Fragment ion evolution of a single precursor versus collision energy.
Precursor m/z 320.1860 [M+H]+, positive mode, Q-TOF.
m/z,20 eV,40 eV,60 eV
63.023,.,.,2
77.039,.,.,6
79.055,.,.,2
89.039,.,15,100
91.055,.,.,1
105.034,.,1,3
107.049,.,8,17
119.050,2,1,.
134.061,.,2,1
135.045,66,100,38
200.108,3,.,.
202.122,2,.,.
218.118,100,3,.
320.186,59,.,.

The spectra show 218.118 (C13H16NO2+) as the strongest signal at low energy, with 89.039 (C7H5+) taking its place at high energy.
Question: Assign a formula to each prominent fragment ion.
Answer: 218.118 C13H16NO2+, 135.045 C8H7O2+, 107.049 C7H7O+, 89.039 C7H5+
Question: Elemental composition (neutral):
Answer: C18H25NO4
Question: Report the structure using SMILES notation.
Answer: O=C(c1cccc(CO)c1)N1CCC(OCC2CCCO2)CC1
